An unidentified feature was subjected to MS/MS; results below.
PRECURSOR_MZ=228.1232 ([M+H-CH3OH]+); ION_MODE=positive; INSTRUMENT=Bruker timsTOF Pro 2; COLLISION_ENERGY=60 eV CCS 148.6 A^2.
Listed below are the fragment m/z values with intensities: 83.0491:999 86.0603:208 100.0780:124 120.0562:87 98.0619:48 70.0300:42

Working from [M+H-CH3OH]+: M = 228.1232 + 31.0189 = 259.1421 Da.
Candidates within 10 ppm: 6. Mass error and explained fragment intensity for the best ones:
C12H21NO5 +0.6 ppm, 92%
C13H17N5O -4.5 ppm, 86%
C13H22FNOS +5.9 ppm, 0%
C10H18FN5O2 -8.9 ppm, 92%
Coverage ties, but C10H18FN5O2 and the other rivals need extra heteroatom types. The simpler C12H21NO5 is right (+0.6 ppm; RDBE 3).
Explaining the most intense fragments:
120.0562 C8H8O+, loss of C3H10NO3
98.0619 C5H8NO+, loss of C6H10O3
86.0603 C4H8NO+, loss of C7H10O3
83.0491 C5H7O+, loss of C6H11NO3
70.0300 C3H4NO+, loss of C8H14O3
Cleaved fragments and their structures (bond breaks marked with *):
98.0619 *CC1CN(*)CCO1
86.0603 *C1CN(*)CCO1
83.0491 *C(=O)CC(*)(C)C
These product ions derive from CC(C)(CC(=O)N1CCOC(CC(=O)O)C1)OC, molecular formula C12H21NO5.
